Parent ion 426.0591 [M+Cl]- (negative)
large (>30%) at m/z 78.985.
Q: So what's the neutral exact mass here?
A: 391.0895
Q: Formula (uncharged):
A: C18H22BrN3O2
Q: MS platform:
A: Orbitrap ID-X
Q: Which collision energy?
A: NCE 60%
